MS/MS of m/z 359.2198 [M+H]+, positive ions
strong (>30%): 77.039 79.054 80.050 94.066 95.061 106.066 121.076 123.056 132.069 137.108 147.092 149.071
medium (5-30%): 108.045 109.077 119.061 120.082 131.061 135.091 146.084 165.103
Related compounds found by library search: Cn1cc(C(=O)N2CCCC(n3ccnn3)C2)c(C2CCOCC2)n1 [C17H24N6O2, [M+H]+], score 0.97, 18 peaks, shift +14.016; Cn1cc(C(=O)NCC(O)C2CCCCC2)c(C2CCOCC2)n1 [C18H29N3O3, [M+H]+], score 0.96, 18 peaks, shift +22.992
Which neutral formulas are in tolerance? C13H29F3N6S (-0.4 ppm), C23H31FS (-1.5 ppm), C18H26N6O2 (+2.2 ppm), C19H31FO5 (-8.5 ppm), C15H27F5N4 (-8.6 ppm); 40 CHNOPSFCl formulas within 10 ppm
Which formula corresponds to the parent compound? C18H26N6O2
What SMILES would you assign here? C1CCC(Cn2ccnn2)CN1C(=O)c1cn(C)nc1C1CCOCC1
Instrument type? Bruker timsTOF Pro 2
Which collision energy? 60 eV
Collision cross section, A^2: 179.4
